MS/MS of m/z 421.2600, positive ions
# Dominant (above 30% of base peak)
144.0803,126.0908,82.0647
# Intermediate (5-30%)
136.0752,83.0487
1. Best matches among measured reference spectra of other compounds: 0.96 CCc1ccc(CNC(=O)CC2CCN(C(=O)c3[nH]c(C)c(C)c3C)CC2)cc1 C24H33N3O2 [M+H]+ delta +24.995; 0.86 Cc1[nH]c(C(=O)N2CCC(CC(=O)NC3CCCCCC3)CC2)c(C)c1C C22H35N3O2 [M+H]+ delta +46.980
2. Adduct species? [M+H]+
3. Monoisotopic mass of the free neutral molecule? 420.2525
4. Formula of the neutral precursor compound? C25H32N4O2
5. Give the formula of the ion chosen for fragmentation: C25H33N4O2+
6. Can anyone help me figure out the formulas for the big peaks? 144.0803 C10H10N+, 136.0752 C8H10NO+, 126.0908 C7H12NO+, 83.0487 C5H7O+, 82.0647 C5H8N+
7. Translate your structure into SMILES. Cc1[nH]c(C(=O)N2CCC(CC(=O)NCCc3c[nH]c4ccccc34)CC2)c(C)c1C
8. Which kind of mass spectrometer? Orbitrap ID-X
9. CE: 60% (normalized)
